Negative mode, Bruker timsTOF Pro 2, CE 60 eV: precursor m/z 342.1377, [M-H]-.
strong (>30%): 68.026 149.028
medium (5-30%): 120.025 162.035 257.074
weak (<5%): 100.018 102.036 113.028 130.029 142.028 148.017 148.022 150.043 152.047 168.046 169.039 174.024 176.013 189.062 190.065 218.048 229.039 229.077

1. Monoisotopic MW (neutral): 343.1445
2. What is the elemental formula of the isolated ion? C17H17FN5O2-
3. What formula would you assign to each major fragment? 257.074 C14H10FN2O2-; 120.025 C7H3FN-; 68.026 C2H2N3-
4. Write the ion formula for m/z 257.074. C14H10FN2O2-
5. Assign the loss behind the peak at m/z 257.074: C3H7N3
6. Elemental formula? C17H18FN5O2
7. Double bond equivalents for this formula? 11
8. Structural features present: amide; methoxy; benzene ring; indole; pyrrolidine; aryl fluoride
9. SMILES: COc1ccc(F)c2[nH]c(C(=O)N3CCCC3Cn3ccnn3)cc12
